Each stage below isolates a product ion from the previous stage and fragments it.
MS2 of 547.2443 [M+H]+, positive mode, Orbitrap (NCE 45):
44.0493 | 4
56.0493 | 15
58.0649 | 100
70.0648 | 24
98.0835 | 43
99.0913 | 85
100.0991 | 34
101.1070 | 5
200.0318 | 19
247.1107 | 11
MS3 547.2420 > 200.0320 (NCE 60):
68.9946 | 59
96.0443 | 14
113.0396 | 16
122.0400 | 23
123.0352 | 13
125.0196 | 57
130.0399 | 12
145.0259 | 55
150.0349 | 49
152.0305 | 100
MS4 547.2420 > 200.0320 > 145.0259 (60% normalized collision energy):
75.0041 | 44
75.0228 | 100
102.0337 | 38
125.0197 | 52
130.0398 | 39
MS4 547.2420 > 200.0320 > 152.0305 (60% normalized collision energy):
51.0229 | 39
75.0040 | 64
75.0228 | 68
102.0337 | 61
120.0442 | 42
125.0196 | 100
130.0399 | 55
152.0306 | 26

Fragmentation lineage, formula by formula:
C30H30F3N6O+ -(C21H25N5)-> C9H5F3NO+ -(C2HNO)-> C7H4F3+
C30H30F3N6O+ -(C21H25N5)-> C9H5F3NO+ -(CHFO)-> C8H4F2N+
Q: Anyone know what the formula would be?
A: C30H29F3N6O
Q: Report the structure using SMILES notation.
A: CCc1ccc(C(=O)Nc2cc(CN3CCN(C)CC3)cc(C(F)(F)F)c2)cc1C#Cc1cnc2ccnn2c1
